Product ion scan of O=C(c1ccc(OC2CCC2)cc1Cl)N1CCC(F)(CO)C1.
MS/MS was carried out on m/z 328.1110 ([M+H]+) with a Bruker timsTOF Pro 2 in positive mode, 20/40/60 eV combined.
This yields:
99.0001 8 C5H4Cl+
100.0764 4 C5H10NO+
120.0823 2 C5H11FNO+
126.9951 6
146.0618 2 C6H9FNO2+
154.9901 72
209.0370 11
254.0584 2 C12H13ClNO3+
274.0647 11 C12H14ClFNO3+
308.1055 2 C16H19ClNO3+
328.1118 100 C16H20ClFNO3+
Ion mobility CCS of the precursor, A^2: 178.2
